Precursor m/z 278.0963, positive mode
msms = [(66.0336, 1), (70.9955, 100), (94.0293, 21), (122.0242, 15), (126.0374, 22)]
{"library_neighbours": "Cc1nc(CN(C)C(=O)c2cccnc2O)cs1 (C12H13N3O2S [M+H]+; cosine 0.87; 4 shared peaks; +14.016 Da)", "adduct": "[M+H]+", "candidate_formulas": "C13H15N3O2S (+1.9 ppm), C8H10F3N7O (-3.1 ppm), C18H12FNO (-4.6 ppm), C9H15N3O7 (-7.1 ppm); 31 CHNOPSFCl formulas within 10 ppm", "formula": "C13H15N3O2S", "name": "N-[(2-ethyl-1,3-thiazol-4-yl)methyl]-2-hydroxy-N-methylpyridine-3-carboxamide", "smiles": "CCc1nc(CN(C)C(=O)c2cccnc2O)cs1", "instrument": "Bruker timsTOF Pro 2", "collision_energy": "60 eV", "ccs": "158.8"}
